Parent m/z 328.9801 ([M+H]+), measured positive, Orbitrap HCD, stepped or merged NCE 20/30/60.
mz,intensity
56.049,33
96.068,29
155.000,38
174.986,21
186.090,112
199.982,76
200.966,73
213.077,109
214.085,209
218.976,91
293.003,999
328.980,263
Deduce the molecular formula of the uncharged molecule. C11H10BrClN4O
SMILES: c1(C(=O)Nc2cccnc2Cl)nn(C)c(C)c1Br
